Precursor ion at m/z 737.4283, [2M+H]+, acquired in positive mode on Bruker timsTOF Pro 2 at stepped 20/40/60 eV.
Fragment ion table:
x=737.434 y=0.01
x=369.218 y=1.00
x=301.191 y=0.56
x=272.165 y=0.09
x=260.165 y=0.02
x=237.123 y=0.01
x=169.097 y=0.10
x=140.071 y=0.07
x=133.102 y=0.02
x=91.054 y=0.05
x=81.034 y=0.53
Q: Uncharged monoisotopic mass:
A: 368.2100
Q: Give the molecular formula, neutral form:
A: C22H28N2O3
Q: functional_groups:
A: amide, lactam, benzene ring, furan
Q: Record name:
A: N-ethyl-1-[(furan-2-yl)methyl]-5-oxo-N-(1-phenylbutan-2-yl)pyrrolidine-3-carboxamide
Q: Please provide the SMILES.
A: CCC(Cc1ccccc1)N(CC)C(=O)C1CC(=O)N(Cc2ccco2)C1
